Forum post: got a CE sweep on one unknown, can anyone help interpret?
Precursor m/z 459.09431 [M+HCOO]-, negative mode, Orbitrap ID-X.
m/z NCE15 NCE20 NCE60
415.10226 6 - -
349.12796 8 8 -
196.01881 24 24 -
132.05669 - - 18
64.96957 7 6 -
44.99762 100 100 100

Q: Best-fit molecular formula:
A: C20H16F2N4O2S
Q: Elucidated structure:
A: Cc1nnc2ccc(S(=O)(=O)N(Cc3ccccc3)c3cc(F)cc(F)c3)cn12
